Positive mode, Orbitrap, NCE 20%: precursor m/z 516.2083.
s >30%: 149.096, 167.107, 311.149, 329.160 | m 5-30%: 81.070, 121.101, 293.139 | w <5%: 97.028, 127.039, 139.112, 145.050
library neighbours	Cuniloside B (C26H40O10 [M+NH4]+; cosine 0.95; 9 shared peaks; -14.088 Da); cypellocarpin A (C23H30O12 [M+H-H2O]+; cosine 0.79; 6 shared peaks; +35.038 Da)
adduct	[M+NH4]+
formula	C23H30O12
fragments	329.160 C16H25O7+, 311.149 C16H23O6+, 167.107 C10H15O2+
class	Saccharolipids
np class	Shikimates and Phenylpropanoids > Phenolic acids (C6-C1)
smiles	CC(C)(O)C1CC=C(C(=O)OCC2OC(Oc3c(O)cc(C(=O)O)cc3O)C(O)C(O)C2O)CC1
reported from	Eucalyptus globulus
